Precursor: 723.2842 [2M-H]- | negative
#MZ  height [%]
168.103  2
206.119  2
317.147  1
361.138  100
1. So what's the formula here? C16H21F3N2O4
2. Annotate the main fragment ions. 361.138 C16H20F3N2O4-
3. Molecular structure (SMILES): O=C(O)C1CC2CCCCC2N1C(=O)C1CC(=O)N(CC(F)(F)F)C1
4. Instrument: Bruker timsTOF Pro 2
5. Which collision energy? 40 eV
6. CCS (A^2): 255.6
